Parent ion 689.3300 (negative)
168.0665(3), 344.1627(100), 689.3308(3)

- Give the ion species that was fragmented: [2M-H]-
- Uncharged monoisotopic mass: 345.1689
- Which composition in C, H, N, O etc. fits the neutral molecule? C18H23N3O4
- MS2 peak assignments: 344.1627 C18H22N3O4-, 168.0665 C8H10NO3-
- Compound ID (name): 1-[2-(2,2-dimethyl-3-oxo-1,2,3,4-tetrahydroquinoxalin-1-yl)-2-oxoethyl]piperidine-3-carboxylic acid
- Proposed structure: CC1(C)C(=O)Nc2ccccc2N1C(=O)CN1CCCC(C(=O)O)C1
- Instrument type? Bruker timsTOF Pro 2
- Collision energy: 20 eV
- CCS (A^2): 249.5
